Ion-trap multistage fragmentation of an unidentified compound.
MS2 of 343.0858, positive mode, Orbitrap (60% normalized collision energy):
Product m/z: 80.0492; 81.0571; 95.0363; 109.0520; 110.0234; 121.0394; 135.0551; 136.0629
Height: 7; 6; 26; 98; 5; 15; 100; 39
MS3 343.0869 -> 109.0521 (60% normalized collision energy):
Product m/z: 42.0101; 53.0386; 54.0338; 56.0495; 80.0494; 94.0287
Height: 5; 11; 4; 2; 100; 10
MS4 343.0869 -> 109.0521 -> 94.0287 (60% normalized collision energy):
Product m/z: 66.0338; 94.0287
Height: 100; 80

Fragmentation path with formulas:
C16H15N4O3S+ -(C10H8N3O2S)-> C6H7NO+ -(CH3)-> C5H4NO+
Which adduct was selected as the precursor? [M+H]+. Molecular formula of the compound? C16H14N4O3S. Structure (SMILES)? S(=O)(=O)(c1cnn(-c2ccccc2)c1)N1CCOc2ccncc21.
